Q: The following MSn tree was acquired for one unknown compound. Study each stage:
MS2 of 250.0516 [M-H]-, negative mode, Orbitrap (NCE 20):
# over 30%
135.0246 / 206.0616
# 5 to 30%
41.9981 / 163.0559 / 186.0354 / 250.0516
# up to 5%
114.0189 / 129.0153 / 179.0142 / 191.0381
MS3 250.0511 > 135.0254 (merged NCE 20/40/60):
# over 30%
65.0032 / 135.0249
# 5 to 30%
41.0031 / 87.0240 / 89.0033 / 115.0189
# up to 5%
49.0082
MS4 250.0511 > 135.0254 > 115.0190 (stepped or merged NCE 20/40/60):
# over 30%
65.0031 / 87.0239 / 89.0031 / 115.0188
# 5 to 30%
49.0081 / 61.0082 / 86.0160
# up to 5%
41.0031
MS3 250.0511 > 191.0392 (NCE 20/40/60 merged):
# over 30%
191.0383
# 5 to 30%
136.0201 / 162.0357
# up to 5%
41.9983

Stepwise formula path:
C12H9FNO4- -(C4H5NO3)-> C8H4FO- -(FH)-> C8H3O-
C12H9FNO4- -(C2H3O2)-> C10H6FNO2-
Formula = C12H10FNO4
Smiles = c1c(C(=O)NC(C)C(=O)O)oc2ccc(F)cc12
